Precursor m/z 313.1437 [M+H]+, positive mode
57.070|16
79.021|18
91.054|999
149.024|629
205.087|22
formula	C19H20O4
precursor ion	C19H21O4+
fragments	149.024 C8H5O3+, 91.054 C7H7+
class	Benzenoids > Benzene and substituted derivatives > Benzoic acids and derivatives
smiles	CCCCOC(=O)c1ccccc1C(=O)OCc1ccccc1
name	Benzyl butyl phthalate
instrument	Orbitrap ID-X
collision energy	stepped or merged NCE 15/20
